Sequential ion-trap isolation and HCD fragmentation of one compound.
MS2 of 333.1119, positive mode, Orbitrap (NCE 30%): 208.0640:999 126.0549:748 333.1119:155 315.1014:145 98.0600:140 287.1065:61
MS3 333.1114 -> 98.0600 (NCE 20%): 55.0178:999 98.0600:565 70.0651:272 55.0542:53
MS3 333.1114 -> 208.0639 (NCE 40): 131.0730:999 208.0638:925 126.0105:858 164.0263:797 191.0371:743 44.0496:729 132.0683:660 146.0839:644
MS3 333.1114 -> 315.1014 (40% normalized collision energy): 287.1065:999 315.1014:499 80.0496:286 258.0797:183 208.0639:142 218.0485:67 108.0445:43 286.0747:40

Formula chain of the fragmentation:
C16H18ClN4O2+ -(C11H10ClN3O)-> C5H8NO+
C16H18ClN4O2+ -(C6H7NO2)-> C10H11ClN3+
C16H18ClN4O2+ -(H2O)-> C16H16ClN4O+
PRECURSOR_TYPE: [M+H]+. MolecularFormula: C16H17ClN4O2. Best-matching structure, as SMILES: O=C1CC(C(=O)Nc2nn(-c3ccc(Cl)cc3)cc2C)CCN1. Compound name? N-[1-(4-chlorophenyl)-4-methyl-1H-pyrazol-3-yl]-2-oxopiperidine-4-carboxamide.
